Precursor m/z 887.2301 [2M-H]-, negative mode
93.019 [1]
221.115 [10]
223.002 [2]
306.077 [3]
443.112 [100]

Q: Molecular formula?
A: C17H19F3N6O3S
Q: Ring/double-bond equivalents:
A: 10
Q: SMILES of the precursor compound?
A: CC(C)CC(NS(=O)(=O)Cc1cccc(C(F)(F)F)c1)c1nc(-c2nnc[nH]2)no1
Q: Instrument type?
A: Bruker timsTOF Pro 2
Q: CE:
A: 20 eV
Q: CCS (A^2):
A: 276.9
